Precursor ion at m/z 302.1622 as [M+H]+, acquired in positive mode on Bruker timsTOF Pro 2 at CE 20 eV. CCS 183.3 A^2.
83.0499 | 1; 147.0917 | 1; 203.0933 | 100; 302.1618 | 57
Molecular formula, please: C15H19N5O2. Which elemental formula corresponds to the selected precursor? C15H20N5O2+. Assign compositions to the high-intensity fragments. 203.0933 C10H11N4O+. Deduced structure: Cc1c(-c2cc(C(=O)NC3C4COCC43)[nH]n2)c(C)nn1C.
